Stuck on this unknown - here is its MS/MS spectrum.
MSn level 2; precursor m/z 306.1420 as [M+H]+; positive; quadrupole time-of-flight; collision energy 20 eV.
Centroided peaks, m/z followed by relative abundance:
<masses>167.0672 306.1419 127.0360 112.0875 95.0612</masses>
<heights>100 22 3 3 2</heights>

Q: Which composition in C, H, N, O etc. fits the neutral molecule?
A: C16H17F2N3O
Q: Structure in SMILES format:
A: O=C(NCCc1cn[nH]c1)C1(c2c(F)cccc2F)CCC1
